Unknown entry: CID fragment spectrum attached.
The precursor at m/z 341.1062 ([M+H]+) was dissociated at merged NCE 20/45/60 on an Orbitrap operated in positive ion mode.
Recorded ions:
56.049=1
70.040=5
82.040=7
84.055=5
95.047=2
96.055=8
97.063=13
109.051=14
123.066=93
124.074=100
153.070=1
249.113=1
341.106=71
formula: C17H16N4O2S
smiles: O=S(=O)(c1cccc(-c2ccccc2)c1)N1CCCn2ncnc21
